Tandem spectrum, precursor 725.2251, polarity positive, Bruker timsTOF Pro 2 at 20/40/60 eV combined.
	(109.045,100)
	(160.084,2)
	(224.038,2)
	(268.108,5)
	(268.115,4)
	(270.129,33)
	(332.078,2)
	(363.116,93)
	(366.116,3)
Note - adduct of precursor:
[2M+H]+
Formula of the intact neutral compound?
C18H19FN2O3S
Is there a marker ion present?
109.045 = fluorobenzyl
Annotated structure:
CN(Cc1ccccc1F)S(=O)(=O)c1ccc(N2CCCC2=O)cc1
